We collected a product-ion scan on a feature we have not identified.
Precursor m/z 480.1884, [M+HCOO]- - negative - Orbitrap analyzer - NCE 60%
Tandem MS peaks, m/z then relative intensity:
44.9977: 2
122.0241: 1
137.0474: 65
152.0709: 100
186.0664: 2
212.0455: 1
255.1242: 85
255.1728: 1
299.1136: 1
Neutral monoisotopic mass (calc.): 435.1907
Which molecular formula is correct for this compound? C23H25N5O4
How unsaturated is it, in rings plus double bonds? 14
Compound: 3-(3,5-DIMETHOXYPHENYL)-1-{3-[6-(MORPHOLIN-4-YL)PYRIDAZIN-3-YL]PHENYL}UREA
Structure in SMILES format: O=C(Nc1cc(OC)cc(OC)c1)Nc1cccc(-c2ccc(N3CCOCC3)nn2)c1
